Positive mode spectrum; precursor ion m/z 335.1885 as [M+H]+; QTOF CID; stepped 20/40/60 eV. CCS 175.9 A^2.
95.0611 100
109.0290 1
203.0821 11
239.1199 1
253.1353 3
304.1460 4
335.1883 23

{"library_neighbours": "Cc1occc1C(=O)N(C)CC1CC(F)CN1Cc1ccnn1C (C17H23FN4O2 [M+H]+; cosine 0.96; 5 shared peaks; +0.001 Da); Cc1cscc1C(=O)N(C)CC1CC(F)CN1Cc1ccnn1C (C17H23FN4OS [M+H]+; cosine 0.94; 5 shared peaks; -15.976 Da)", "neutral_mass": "334.1805", "candidate_formulas": "C16H30O5S (-0.5 ppm), C17H23FN4O2 (+2.2 ppm), C12H24ClFN8 (+4.7 ppm); 32 CHNOPSFCl formulas within 10 ppm", "formula": "C17H23FN4O2", "fragments": "304.1460 C16H19FN3O2+, 253.1353 C13H18FN2O2+, 203.0821 C11H11N2O2+", "smiles": "Cc1cc(C(=O)N(C)CC2CC(F)CN2Cc2cnn(C)c2)co1"}
